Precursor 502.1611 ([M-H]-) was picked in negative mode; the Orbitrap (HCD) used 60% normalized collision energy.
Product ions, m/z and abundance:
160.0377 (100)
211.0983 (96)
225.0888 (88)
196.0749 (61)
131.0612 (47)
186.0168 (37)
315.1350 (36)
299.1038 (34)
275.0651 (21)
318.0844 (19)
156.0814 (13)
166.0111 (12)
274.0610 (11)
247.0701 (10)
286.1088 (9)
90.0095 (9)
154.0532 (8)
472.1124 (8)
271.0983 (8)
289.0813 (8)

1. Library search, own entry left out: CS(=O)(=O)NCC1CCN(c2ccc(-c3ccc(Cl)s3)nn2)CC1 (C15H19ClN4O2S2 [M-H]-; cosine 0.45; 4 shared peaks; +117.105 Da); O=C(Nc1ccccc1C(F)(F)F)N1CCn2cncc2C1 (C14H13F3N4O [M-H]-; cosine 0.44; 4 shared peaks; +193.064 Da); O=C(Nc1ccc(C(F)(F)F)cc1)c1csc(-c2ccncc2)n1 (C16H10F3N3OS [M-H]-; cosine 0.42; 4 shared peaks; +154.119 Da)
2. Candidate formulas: C26H20F3N7O (+0.5 ppm), C24H29ClF3NO5 (-0.5 ppm), C19H35ClNO10P (-0.7 ppm), C26H28F2NO5P (+2.1 ppm), C13H30F4N7O5PS (-3.8 ppm); 182 CHNOPSFCl formulas within 5 ppm
3. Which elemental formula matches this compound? C26H20F3N7O
4. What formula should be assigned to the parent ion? C26H19F3N7O-
5. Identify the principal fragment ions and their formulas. 225.0888 C11H9N6-, 186.0168 C8H3F3NO-, 131.0612 C8H7N2-
6. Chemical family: Anilides
7. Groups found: amide, aniline nitrogen, benzene ring, pyridine, pyrazole, pyrimidine, trifluoromethyl
8. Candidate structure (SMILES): Cc1ccc(C(=O)Nc2cccc(C(F)(F)F)c2)cc1Nc1nc(-c2cccnc2)nc2nn(C)cc12
9. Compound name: NVP-BHG712 isomer
